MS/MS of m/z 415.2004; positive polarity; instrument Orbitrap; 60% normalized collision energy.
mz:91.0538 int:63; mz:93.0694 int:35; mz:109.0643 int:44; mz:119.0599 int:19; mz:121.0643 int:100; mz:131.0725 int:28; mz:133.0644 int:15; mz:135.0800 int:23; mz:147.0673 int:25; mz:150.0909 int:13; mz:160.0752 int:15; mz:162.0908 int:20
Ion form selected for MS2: [M+H]+. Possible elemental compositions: C21H27ClN6O (-0.9 ppm), C26H26N2O3 (-2.9 ppm), C19H31F4O3P (-3.8 ppm), C16H29F3N4O3S (+4.5 ppm); 58 CHNOPSFCl formulas within 5 ppm. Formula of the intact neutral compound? C26H26N2O3. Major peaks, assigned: 131.0725 C9H9N+, 121.0643 C8H9O+, 109.0643 C7H9O+, 93.0694 C7H9+, 91.0538 C7H7+. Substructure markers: 91.0538 = benzyl/tropylium. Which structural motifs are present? amide, methoxy, benzene ring, indole. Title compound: N-[2-(1H-indol-3-yl)-2-(4-methoxyphenyl)ethyl]-2-(3-methylphenoxy)acetamide. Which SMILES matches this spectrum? COc1ccc(C(CNC(=O)COc2cccc(C)c2)c2c[nH]c3ccccc23)cc1.
